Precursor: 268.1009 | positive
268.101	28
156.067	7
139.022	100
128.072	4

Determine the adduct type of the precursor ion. [M+H]+
Exact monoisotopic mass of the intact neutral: 267.0929
What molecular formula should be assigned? C13H17NO3S
Main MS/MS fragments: 156.067 C7H10NO3+; 139.022 C7H7OS+; 128.072 C6H10NO2+
What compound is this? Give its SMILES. Cc1cc(C(=O)N2CCC(C(=O)O)CC2)c(C)s1
Instrument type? Bruker timsTOF Pro 2
Which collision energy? 20 eV
CCS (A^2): 160.9
